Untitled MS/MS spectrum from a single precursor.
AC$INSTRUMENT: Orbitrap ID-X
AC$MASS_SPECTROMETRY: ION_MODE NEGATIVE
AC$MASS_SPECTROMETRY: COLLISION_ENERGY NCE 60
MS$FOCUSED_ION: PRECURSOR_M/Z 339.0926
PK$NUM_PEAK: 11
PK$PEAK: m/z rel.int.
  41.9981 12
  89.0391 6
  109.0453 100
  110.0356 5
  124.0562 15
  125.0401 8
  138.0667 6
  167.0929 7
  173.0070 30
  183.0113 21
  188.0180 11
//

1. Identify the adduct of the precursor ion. [M-H]-
2. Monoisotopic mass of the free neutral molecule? 340.1005
3. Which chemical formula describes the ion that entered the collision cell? C14H16FN4O3S-
4. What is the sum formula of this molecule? C14H17FN4O3S
5. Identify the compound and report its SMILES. Cc1cc(F)cc(S(=O)(=O)N2CCCC(c3n[nH]c(=O)[nH]3)C2)c1
